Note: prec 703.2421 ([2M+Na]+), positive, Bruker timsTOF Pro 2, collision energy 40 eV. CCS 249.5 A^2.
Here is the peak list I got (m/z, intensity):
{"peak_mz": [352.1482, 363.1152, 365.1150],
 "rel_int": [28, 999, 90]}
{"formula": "C16H21FN2O3S", "groups": "amide, sulfonamide, benzene ring, piperidine, aryl fluoride", "name": "N-(5-fluoro-2,3-dihydro-1H-inden-1-yl)-1-methanesulfonylpiperidine-3-carboxamide", "smiles": "CS(=O)(=O)N1CCCC(C(=O)NC2CCc3cc(F)ccc32)C1"}
